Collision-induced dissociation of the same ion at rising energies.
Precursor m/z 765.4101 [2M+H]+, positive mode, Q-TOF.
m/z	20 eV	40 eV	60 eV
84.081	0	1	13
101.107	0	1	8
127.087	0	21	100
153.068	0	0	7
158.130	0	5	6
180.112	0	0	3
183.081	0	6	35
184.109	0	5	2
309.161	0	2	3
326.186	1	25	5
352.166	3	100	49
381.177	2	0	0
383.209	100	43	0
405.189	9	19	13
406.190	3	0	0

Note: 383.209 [C21H27N4O3+] is the top peak at low CE, replaced by 127.087 [C6H11N2O+] once the energy is high.
- For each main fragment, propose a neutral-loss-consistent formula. 383.209 C21H27N4O3+; 352.166 C20H22N3O3+; 326.186 C19H24N3O2+; 183.081 C13H11O+; 127.087 C6H11N2O+; 84.081 C5H10N+
- From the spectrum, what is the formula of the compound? C21H26N4O3
- Predicted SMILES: CNC(=O)NC1CCN(C(=O)NCc2cccc(Oc3ccccc3)c2)CC1
